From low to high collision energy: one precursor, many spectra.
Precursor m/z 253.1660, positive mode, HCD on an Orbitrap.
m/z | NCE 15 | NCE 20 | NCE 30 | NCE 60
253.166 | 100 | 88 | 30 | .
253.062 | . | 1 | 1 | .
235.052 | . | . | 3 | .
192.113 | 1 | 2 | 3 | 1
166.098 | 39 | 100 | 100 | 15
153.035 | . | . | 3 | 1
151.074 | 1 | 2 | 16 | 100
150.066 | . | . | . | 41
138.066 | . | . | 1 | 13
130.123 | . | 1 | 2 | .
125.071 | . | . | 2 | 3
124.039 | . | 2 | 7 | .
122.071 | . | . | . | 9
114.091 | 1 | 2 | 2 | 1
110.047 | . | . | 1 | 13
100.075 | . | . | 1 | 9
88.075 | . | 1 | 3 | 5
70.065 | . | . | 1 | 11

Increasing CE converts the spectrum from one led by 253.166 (C12H21N4O2+) to one led by 151.074 (C7H9N3O+).
ADDUCT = [M+H]+
FRAGMENTS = 166.098 C8H12N3O+; 151.074 C7H9N3O+; 150.066 C7H8N3O+; 138.066 C6H8N3O+; 110.047 C5H6N2O+; 70.065 C4H8N+
FORMULA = C12H20N4O2
SMILES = COc1c(C)ncnc1N1CCN(CCO)CC1
